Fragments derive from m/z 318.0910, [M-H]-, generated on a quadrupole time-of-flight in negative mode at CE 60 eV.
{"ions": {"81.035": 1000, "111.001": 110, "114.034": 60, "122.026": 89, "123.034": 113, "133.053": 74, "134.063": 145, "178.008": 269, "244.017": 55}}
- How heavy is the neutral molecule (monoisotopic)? 319.0975
- Molecular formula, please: C17H18ClNO3
- Major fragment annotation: 178.008 C9H5ClNO-, 134.063 C8H8NO-, 133.053 C8H7NO-, 123.034 C6H5NO2-, 122.026 C6H4NO2-, 114.034 C8H4N-, 111.001 C6H4Cl-, 81.035 C5H5O-
- Substructure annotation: amide; benzene ring; furan; aryl chloride
- Structure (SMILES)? c1cc(C(=O)NC2(c3ccc(Cl)cc3)CCOCC2)c(C)o1
